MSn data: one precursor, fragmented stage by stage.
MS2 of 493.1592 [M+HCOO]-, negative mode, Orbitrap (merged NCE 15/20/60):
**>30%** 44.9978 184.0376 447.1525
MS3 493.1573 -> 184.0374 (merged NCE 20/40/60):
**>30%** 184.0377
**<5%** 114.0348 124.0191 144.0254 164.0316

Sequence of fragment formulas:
C24H24F3N2O6- -(C15H19NO6)-> C9H5F3N-
1. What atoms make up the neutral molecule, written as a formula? C23H23F3N2O4
2. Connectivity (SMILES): COc1cc(C=CC(=O)NCCn2c(C(F)(F)F)cc3ccccc32)cc(OC)c1OC
3. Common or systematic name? TG6-10-1
